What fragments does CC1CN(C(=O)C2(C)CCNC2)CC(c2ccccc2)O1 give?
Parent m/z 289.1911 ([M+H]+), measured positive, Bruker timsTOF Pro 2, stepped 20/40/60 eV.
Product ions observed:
82.066: 4 = C5H8N+
84.082: 43 = C5H10N+
105.071: 3 = C8H9+
112.077: 31 = C6H10NO+
160.113: 7 = C11H14N+
178.124: 20 = C11H16NO+
190.123: 3 = C12H16NO+
289.192: 100 = C17H25N2O2+
